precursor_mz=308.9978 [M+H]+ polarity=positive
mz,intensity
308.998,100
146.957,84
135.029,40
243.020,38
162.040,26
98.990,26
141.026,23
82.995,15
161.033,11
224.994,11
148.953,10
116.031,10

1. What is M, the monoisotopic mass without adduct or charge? 307.9901
2. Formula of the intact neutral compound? C10H7F3N2O2S2
3. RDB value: 7
4. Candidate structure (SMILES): O=S(=O)(Nc1cc(C(F)(F)F)ccn1)c1cccs1
5. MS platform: Bruker timsTOF Pro 2
6. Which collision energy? stepped 20/40/60 eV
7. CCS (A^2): 158.9
